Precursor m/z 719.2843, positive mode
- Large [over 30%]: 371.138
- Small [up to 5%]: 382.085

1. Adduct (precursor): [2M+Na]+
2. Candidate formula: C21H20N2O3
3. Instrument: Bruker timsTOF Pro 2
4. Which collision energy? stepped 20/40/60 eV
5. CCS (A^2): 263.9
